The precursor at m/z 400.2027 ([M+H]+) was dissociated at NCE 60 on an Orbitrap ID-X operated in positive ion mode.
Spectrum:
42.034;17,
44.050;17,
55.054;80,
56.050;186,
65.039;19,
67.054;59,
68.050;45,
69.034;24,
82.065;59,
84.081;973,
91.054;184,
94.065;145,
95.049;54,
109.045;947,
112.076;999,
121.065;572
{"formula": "C22H26FN3O3", "rdbe": "11", "smiles": "O(C)c1cccc(CNC(=O)N2CCC(C(=O)NCc3ccc(F)cc3)CC2)c1"}
